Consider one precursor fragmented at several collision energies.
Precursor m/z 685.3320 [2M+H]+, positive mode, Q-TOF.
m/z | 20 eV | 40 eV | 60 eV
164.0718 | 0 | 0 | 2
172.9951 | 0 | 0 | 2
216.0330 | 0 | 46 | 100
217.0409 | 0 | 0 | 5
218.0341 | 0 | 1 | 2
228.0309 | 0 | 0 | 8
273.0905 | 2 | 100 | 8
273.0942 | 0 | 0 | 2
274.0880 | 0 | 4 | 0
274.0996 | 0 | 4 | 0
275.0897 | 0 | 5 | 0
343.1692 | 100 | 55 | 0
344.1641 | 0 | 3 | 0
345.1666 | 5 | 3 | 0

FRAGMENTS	273.0905 C11H17N2O4S+, 216.0330 C8H10NO4S+
FORMULA	C16H26N2O4S
SMILES	Cc1oc(C(=O)N(C2CC2)C(C)C(C)C)cc1S(=O)(=O)N(C)C
